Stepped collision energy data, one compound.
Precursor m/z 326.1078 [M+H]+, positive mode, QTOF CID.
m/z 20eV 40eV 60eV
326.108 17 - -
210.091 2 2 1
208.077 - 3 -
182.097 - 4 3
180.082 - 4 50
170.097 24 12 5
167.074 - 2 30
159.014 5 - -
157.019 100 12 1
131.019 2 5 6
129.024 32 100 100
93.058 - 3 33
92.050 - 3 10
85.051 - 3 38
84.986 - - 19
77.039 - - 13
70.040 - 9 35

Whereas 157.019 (C4H5N4OS+) is the most intense fragment under gentle conditions, 129.024 (C3H5N4S+) prevails under harsh ones.
{"formula": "C16H15N5OS", "name": "2-[(5-amino-4H-1,2,4-triazol-3-yl)sulfanyl]-N-{[1,1'-biphenyl]-4-yl}acetamide", "smiles": "Nc1nnc(SCC(=O)Nc2ccc(-c3ccccc3)cc2)[nH]1"}
